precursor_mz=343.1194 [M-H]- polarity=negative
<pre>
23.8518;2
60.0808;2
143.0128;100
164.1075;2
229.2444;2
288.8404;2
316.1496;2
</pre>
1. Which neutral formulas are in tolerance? C15H16F4N4O (+1.9 ppm), C13H21F4N2O2P (-2.9 ppm), C15H24F4S2 (+3.3 ppm); 75 CHNOPSFCl formulas within 10 ppm
2. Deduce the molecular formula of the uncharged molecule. C15H16F4N4O
3. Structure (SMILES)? Cc1nnc(C(NC(=O)c2cccc(C(F)(F)F)c2F)C(C)C)[nH]1
4. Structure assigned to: 2-fluoro-N-[2-methyl-1-(5-methyl-4H-1,2,4-triazol-3-yl)propyl]-3-(trifluoromethyl)benzamide
5. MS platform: Bruker timsTOF Pro 2
6. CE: 60 eV
7. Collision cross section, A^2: 185.2
